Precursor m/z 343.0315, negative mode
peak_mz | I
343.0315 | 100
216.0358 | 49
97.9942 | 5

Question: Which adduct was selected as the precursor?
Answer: [M-H]-
Question: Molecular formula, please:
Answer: C17H13ClN2O2S
Question: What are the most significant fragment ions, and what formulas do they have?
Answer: 216.0358 C11H8N2OS-, 97.9942 C3H2N2S-
Question: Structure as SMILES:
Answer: O=C(Nc1nccs1)c1ccc(COc2ccc(Cl)cc2)cc1
Question: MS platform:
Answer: Orbitrap ID-X
Question: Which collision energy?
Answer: 20% (normalized)
